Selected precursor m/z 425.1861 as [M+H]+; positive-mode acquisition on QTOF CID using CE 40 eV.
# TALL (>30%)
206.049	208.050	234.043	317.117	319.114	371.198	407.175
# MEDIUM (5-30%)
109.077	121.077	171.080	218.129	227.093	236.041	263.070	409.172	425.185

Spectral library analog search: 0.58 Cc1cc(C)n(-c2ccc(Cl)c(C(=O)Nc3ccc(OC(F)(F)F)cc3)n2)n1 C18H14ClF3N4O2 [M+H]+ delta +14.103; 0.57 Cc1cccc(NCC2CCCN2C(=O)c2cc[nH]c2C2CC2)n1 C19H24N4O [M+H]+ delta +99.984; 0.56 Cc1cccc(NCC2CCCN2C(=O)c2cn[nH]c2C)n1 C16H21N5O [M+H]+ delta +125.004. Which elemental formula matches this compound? C22H25ClN6O. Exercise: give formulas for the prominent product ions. 407.175 C22H24ClN6+, 317.117 C16H18ClN4O+, 206.049 C10H9ClN3+. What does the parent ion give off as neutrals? H2O (water) to 407.175. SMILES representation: c1(C)cc(C)nn1-c1ccc(Cl)c(C(=O)N2CCCC2CNc2cccc(C)n2)n1.
